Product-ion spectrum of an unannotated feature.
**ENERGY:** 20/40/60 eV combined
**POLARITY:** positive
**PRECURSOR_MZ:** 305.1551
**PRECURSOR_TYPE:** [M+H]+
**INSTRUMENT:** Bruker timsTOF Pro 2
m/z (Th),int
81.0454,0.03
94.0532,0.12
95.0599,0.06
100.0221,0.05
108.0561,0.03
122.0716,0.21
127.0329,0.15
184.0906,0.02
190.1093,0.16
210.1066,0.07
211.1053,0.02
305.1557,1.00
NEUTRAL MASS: 304.1470
PRECURSOR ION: C14H21N6S+
FRAGMENTS: 210.1066 C10H16N3S+, 127.0329 C5H7N2S+, 122.0716 C6H8N3+
FORMULA: C14H20N6S
RDBE: 8
GROUPS: aniline nitrogen; piperazine
SMILES: CC(C)(C)c1nsc(N2CCN(c3ccnnc3)CC2)n1
NAME: 4-[4-(3-tert-butyl-1,2,4-thiadiazol-5-yl)piperazin-1-yl]pyridazine
